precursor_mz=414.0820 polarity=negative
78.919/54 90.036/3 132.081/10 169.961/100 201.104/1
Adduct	[M-H]-
Neutral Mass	415.0895
Formula	C20H22BrN3O2
Groups	amide; tertiary amine; benzene ring; aryl bromide
Smiles	CN(CC(=O)Nc1ccc2c(c1)CCC2)CC(=O)Nc1ccccc1Br
Instrument	Bruker timsTOF Pro 2
Collision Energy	40 eV
Ccs	195.8
